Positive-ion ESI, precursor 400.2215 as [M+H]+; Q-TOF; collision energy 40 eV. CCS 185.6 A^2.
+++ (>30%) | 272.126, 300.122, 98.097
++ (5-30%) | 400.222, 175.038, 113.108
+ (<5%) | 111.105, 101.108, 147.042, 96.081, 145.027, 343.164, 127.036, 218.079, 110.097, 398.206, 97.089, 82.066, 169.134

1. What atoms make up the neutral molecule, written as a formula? C20H28F3N3O2
2. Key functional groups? amide; tertiary amine; benzene ring; piperidine; piperazine; trifluoromethyl
3. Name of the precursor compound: 1-{4-[(4-methylpiperazin-1-yl)methyl]piperidin-1-yl}-2-[3-(trifluoromethyl)phenoxy]ethan-1-one
4. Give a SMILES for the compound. CN1CCN(CC2CCN(C(=O)COc3cccc(C(F)(F)F)c3)CC2)CC1
